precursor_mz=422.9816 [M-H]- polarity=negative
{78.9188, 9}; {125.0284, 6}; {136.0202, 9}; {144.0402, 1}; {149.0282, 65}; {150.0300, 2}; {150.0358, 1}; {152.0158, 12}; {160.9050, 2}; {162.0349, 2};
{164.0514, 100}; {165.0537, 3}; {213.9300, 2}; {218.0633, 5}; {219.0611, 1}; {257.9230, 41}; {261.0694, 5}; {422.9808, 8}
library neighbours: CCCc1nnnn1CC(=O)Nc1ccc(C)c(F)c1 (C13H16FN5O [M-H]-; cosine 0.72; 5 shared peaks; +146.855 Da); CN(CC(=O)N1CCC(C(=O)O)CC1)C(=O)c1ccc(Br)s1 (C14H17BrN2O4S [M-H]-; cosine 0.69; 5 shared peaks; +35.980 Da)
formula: C17H14BrFN2O3S
fragments: 257.9230 C8H5BrNO2S-, 218.0633 C12H9FNO2-, 164.0514 C9H7FNO-, 152.0158 C7H3FNO2-, 136.0202 C7H3FNO-, 78.9188 Br-
rdbe: 11
smiles: C(#C)COc1cc(F)ccc1NC(=O)C(C)NC(=O)c1ccc(Br)s1
instrument: Bruker timsTOF Pro 2
collision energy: 20 eV
ccs: 197.0
